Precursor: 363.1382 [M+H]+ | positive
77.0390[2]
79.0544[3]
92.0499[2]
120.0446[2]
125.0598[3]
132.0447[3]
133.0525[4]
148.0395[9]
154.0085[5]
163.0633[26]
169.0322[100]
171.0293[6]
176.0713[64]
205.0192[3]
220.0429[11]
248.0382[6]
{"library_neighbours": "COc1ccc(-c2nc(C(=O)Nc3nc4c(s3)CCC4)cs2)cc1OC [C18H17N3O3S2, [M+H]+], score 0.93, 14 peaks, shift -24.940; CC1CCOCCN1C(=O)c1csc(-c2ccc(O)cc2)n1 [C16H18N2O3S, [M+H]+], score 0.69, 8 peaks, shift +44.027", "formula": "C18H22N2O4S", "precursor_ion": "C18H23N2O4S+", "fragments": "248.0382 C12H10NO3S+, 220.0429 C11H10NO2S+, 205.0192 C10H7NO2S+, 125.0598 C7H9O2+", "smiles": "c1cc(-c2nc(C(=O)NCC3(C)CCCO3)cs2)cc(OC)c1OC", "name": "2-(3,4-dimethoxyphenyl)-N-[(2-methyloxolan-2-yl)methyl]-1,3-thiazole-4-carboxamide", "instrument": "Bruker timsTOF Pro 2", "collision_energy": "60 eV", "ccs": "192.2"}
